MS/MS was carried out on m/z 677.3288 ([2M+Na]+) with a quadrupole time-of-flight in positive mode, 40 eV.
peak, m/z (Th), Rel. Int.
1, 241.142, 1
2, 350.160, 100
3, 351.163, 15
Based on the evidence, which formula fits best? C17H21N5O2
Peak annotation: 350.160 C17H21N5NaO2+
Which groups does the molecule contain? amide; pyrrolidine
What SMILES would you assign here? O=C(Cc1ccon1)N1CC(c2nc(C3CC3)n[nH]2)C(C2CC2)C1
